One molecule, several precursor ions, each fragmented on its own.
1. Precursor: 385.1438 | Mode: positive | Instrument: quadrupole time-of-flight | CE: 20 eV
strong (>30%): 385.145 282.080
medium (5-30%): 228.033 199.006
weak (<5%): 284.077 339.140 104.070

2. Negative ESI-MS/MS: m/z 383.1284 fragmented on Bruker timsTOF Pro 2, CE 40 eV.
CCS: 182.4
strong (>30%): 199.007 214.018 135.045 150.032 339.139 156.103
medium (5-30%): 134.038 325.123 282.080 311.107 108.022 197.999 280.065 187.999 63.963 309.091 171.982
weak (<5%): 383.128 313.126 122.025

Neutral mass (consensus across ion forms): 384.1365 from 385.1438 as [M+H]+, 384.1357 from 383.1284 as [M-H]-
Q: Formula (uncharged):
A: C17H24N2O6S
Q: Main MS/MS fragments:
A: from the [M-H]- precursor, 339.139 C16H23N2O4S-, 214.018 C8H8NO4S-, 199.007 C8H7O4S-, 156.103 C8H14NO2-, 135.045 C8H7O2-
Q: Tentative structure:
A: CCN(CC(=O)O)C1CCN(S(=O)(=O)c2cccc3c2OCCO3)CC1
